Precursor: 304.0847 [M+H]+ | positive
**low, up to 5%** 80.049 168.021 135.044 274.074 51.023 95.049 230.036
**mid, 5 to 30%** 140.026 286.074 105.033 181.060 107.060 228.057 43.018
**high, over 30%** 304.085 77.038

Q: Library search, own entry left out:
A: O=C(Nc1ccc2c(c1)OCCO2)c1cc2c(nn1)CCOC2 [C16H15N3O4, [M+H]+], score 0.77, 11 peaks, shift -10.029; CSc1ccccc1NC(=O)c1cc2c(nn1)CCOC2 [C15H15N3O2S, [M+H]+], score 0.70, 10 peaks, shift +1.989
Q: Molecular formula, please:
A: C15H14ClN3O2
Q: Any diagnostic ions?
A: 77.038 = phenyl
Q: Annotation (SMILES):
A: Cc1ccc(NC(=O)c2cc3c(nn2)CCOC3)c(Cl)c1
Q: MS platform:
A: Orbitrap ID-X
Q: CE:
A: NCE 20/45/60 merged
